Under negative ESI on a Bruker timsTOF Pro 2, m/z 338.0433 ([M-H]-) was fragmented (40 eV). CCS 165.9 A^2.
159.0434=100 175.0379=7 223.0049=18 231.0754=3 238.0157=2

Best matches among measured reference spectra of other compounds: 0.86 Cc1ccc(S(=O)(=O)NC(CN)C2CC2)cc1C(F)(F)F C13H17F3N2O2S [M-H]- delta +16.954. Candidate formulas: C11H12F3N3O4S (+1.5 ppm), C14H6FN7O3 (-3.1 ppm), C16H9N3O6 (+4.3 ppm); 103 CHNOPSFCl formulas within 10 ppm. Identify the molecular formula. C11H12F3N3O4S. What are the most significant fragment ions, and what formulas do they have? 223.0049 C8H6F3O2S-, 159.0434 C8H6F3-. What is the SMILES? Cc1cc(C(F)(F)F)ccc1S(=O)(=O)NC(C(N)=O)C(N)=O.
